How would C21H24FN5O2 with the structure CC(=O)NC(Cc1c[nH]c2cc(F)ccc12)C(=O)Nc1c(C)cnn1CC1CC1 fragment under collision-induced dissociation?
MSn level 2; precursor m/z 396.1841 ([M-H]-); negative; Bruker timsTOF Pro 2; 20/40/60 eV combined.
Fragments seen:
96.056 217 C4H6N3-
98.023 112
150.103 223 C8H12N3-
207.123 927 C10H15N4O-
249.137 516 C12H17N4O2-
249.143 139
396.187 999 C21H23FN5O2-
Collision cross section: 209.6
